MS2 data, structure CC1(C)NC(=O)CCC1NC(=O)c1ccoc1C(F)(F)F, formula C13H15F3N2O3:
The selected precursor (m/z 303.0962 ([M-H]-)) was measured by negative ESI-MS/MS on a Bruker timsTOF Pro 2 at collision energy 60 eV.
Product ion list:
Tall [30-100%]: 87.0052 115.0003 135.0068
Medium [5-30%]: 66.9991
Short [0-5%]: 94.9951
